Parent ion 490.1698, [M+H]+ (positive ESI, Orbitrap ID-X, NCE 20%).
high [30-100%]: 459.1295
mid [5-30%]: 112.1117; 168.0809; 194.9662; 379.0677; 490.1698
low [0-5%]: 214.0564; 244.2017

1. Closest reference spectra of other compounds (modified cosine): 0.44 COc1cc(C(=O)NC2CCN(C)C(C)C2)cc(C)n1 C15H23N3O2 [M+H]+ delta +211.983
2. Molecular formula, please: C28H28ClN3OS
3. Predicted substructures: amide; secondary amine; benzene ring; pyridine; thiophene; aryl chloride
4. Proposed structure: CNC1CCC(N(Cc2cccc(-c3ccncc3)c2)C(=O)c2sc3ccccc3c2Cl)CC1
